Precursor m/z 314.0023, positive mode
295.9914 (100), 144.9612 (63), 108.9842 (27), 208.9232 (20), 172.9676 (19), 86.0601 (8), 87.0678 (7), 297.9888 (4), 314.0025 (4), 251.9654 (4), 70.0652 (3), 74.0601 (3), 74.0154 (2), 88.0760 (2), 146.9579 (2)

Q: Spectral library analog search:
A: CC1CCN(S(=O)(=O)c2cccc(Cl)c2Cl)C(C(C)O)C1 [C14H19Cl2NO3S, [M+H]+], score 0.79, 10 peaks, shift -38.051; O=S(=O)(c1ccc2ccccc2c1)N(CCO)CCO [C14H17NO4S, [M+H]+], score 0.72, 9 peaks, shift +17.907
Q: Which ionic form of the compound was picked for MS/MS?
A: [M+H]+
Q: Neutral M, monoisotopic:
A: 312.9942
Q: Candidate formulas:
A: C9H5ClFN7OS (+0.4 ppm), C10H13Cl2NO4S (+2.5 ppm), C10H7ClF3NO5 (-4.7 ppm); 73 CHNOPSFCl formulas within 10 ppm
Q: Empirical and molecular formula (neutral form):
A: C10H13Cl2NO4S
Q: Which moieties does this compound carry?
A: alcohol, sulfonamide, benzene ring, aryl chloride
Q: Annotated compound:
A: 3,4-dichloro-N,N-bis(2-hydroxyethyl)benzene-1-sulfonamide
Q: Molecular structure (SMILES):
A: O=S(=O)(c1ccc(Cl)c(Cl)c1)N(CCO)CCO
Q: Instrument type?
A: Bruker timsTOF Pro 2
Q: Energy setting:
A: stepped 20/40/60 eV
